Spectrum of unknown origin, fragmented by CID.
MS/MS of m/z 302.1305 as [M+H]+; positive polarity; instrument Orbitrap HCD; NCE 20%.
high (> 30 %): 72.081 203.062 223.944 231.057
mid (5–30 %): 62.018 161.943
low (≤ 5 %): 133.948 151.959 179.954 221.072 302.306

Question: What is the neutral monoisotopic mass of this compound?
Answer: 301.1227
Question: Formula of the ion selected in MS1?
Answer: C16H17FN3O2+
Question: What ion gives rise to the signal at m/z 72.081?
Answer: C4H10N+
Question: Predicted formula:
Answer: C16H16FN3O2
Question: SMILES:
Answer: O=C(Cn1nc(-c2ccccc2F)ccc1=O)N1CCCC1
